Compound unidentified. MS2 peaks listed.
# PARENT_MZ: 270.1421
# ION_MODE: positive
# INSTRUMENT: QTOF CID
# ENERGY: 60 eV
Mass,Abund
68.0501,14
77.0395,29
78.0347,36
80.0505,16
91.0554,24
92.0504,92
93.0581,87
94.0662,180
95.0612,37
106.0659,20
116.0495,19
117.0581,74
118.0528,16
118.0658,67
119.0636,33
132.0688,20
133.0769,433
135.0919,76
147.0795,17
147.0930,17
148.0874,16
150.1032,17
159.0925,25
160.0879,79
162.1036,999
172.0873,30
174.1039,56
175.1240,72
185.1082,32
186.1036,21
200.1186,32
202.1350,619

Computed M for [M+H]+: 270.1421 - 1.0073 = 269.1348
Within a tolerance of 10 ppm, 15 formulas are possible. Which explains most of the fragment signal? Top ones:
C15H21ClFN +0.6 ppm, 98%
C11H22F2NO2P -3.0 ppm, 99%
C13H17F2N3O +3.2 ppm, 97%
C13H20FN3S -5.1 ppm, 97%
C16H16FN3 +7.4 ppm, 99%
Equal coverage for C13H17F2N3O and C16H16FN3 in the MS/MS; the formula we report is C13H17F2N3O (+3.2 ppm, RDBE 6).
Assigned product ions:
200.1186 C12H14N3+, loss of CH4F2O
172.0873 C10H10N3+, loss of C3H8F2O
135.0919 C8H11N2+, loss of C5H7F2NO
118.0658 C5H9FNO+, loss of C8H9FN2
117.0581 C5H8FNO+, loss of C8H10FN2
Fragment-to-structure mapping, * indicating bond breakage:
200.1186 *C1CCN(c2cc(C)nc(C3CC3)n2)C1
135.0919 *c1cc(C)nc(C2CC2)n1
The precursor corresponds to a C13H17F2N3O species with structure Cc1cc(N2CCC(OC(F)F)C2)nc(C2CC2)n1.
